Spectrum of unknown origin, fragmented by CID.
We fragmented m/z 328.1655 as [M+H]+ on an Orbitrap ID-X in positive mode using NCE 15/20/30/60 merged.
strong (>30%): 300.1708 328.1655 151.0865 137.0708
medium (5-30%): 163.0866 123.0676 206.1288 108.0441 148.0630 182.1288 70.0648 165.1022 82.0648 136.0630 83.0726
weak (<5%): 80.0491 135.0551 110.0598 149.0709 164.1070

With [M+H]+ as the ion type, we get M = 328.1655 - 1.0073 = 327.1582.
Candidates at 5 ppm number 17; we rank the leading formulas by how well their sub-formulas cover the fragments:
C18H21N3O3 -0.2 ppm, 100%
C11H21N9OS -2.3 ppm, 100%
C13H22ClN7O +2.4 ppm, 72%
C12H22N7O2P +2.9 ppm, 72%
C15H22FN3O4 -3.7 ppm, 72%
Rather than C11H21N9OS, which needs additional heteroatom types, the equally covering C18H21N3O3 is selected (-0.2 ppm, RDBE 10).
My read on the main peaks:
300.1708 C17H22N3O2+, loss of carbon monoxide (CO)
206.1288 C11H16N3O+, loss of C7H6O2
163.0866 C9H11N2O+, loss of C9H11NO2
151.0865 C8H11N2O+, loss of C10H11NO2
148.0630 C8H8N2O+, loss of C10H14NO2
137.0708 C7H9N2O+, loss of C11H13NO2
108.0441 C6H6NO+, loss of C12H16N2O2
Q: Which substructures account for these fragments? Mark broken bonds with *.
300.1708 *CN(CCOc1ccccc1)CCN(*)c1ccnc(OC)c1
151.0865 *CCN(*)c1ccnc(OC)c1
148.0630 *CCN(*)c1ccnc(OC)c1
137.0708 *CN(*)c1ccnc(OC)c1
Match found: C18H21N3O3 / COc1cc(N2CCN(CCOc3ccccc3)CC2=O)ccn1
